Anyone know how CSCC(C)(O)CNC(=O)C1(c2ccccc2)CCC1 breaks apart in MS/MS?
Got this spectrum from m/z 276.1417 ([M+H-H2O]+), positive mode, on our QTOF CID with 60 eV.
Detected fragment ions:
#ProductMz,int,annotation
77.0392,11,C6H5+
79.0556,2,C6H7+
91.0544,100,C7H7+
102.0462,4,C8H6+
103.0550,77,C8H7+
115.0553,13,C9H7+
116.0621,12,C9H8+
128.0645,3,
129.0710,13,C10H9+
131.0844,11,C10H11+
138.0124,3,
Ion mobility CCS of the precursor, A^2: 168.9
